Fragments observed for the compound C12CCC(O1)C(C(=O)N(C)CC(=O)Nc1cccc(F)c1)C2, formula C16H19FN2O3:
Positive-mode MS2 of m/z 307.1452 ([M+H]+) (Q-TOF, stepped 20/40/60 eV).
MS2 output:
peak_mz & relative abundance & annotation \\
196.099 & 999 & C10H14NO3+ \\
125.060 & 818 & C7H9O2+ \\
79.054 & 760 & C6H7+ \\
168.102 & 441 & C9H14NO2+ \\
81.034 & 393 &  \\
122.072 & 364 & C8H10O+ \\
77.039 & 324 & C6H5+ \\
129.103 & 316 &  \\
97.065 & 219 & C6H9O+ \\
197.096 & 216 &  \\
123.077 & 205 &  \\
166.081 & 200 &  \\
CCS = 169.6
